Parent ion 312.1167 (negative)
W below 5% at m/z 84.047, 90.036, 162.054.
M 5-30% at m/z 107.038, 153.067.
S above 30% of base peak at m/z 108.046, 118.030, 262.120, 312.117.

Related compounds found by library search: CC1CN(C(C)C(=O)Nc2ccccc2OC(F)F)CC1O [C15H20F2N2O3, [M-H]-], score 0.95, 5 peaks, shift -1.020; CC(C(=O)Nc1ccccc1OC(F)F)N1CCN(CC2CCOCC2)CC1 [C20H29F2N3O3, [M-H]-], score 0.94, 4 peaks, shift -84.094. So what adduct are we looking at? [M-H]-. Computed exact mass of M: 313.1238. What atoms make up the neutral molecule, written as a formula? C14H17F2N3O3. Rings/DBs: 7. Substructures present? amide, lactam, tertiary amine, benzene ring, piperazine. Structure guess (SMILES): CC(C(=O)Nc1ccc(OC(F)F)cc1)N1CCNC(=O)C1. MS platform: Bruker timsTOF Pro 2. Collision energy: stepped 20/40/60 eV. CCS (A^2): 168.3.
